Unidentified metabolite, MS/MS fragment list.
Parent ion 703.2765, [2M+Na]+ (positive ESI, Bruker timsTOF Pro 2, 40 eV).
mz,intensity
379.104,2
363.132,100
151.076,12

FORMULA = C19H20N2O4
SMILES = C1C(=O)Nc2ccccc2C1C(=O)NCc1ccc(OC)cc1OC
